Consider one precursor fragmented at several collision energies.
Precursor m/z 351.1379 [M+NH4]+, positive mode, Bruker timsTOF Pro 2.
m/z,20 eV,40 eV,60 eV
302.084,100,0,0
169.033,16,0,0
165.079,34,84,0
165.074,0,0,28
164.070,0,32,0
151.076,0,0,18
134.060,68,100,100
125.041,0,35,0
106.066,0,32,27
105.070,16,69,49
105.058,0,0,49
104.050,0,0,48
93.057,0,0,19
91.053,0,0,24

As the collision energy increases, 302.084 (C16H16NO3S+) gives way to 134.060 (C8H8NO+) as the dominant ion.
{"fragments": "302.084 C16H16NO3S+; 169.033 C8H9O2S+; 165.079 C9H11NO2+; 151.076 C9H11O2+; 134.060 C8H8NO+; 125.041 C7H9S+; 106.066 C7H8N+; 105.070 C8H9+", "formula": "C17H19NO4S", "smiles": "COC(=O)c1ccc(C)c(NS(=O)(=O)c2ccc(C)cc2C)c1"}
